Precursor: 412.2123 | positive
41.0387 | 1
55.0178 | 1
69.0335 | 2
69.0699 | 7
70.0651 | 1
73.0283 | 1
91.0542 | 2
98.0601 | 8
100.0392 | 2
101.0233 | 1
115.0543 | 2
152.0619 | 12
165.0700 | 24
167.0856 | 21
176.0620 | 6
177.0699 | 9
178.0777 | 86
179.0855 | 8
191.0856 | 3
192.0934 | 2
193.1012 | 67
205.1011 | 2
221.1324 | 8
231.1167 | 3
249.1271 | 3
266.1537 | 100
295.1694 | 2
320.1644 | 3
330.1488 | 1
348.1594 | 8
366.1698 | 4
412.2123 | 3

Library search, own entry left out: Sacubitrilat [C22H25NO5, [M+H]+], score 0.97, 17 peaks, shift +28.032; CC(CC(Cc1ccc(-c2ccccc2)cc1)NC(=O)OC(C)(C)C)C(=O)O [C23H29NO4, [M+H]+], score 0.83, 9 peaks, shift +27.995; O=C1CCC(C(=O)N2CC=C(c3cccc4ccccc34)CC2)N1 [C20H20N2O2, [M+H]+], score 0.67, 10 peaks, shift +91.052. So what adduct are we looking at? [M+H]+. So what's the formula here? C24H29NO5. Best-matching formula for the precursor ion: C24H30NO5+. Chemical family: Benzenoids > Benzene and substituted derivatives > Biphenyls and derivatives. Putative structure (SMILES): CCOC(=O)C(C)CC(Cc1ccc(-c2ccccc2)cc1)NC(=O)CCC(=O)O. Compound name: Sacubitril. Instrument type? Orbitrap ID-X, MSn scans merged into one pseudo-MS2. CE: merged NCE 15/20/40/60.
